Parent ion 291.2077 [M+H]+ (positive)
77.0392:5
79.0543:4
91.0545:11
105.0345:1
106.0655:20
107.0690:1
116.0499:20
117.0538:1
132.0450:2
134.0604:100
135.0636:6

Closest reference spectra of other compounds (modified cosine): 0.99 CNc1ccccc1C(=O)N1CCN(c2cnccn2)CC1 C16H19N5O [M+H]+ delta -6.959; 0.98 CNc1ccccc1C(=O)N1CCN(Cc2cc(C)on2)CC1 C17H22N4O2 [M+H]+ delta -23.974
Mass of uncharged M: 290.1994
So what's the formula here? C17H26N2O2
Q: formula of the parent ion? C17H27N2O2+
Indicative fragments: 77.0392 = phenyl
Q: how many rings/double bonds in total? 6
What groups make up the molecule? amide, aniline nitrogen, benzene ring
Please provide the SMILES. c1(C(=O)NCC2CCCOC2C(C)C)ccccc1NC
Instrument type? Bruker timsTOF Pro 2
Which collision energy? 40 eV
CCS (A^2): 172.9
